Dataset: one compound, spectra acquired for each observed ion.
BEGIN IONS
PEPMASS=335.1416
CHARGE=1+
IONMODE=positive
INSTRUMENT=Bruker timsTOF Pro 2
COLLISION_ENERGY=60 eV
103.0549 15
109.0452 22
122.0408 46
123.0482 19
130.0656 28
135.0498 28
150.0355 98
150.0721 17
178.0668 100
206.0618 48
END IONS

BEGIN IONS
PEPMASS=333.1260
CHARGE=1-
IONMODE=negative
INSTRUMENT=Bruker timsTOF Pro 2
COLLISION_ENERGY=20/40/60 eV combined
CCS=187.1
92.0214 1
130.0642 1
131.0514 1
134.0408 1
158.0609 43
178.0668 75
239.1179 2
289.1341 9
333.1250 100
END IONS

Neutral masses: 334.1343 from 335.1416 as [M+H]+, 334.1333 from 333.1260 as [M-H]-.
Chemical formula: C17H19FN2O4
What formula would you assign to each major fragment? from the [M+H]+ precursor, 206.0618 C11H9FNO2+; 178.0668 C10H9FNO+; 150.0355 C8H5FNO+; 130.0656 C9H8N+; 122.0408 C7H5FN+
Can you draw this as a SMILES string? N1(C(=O)c2cc(N3CCCC3=O)ccc2F)CCC(C)(C(=O)O)C1
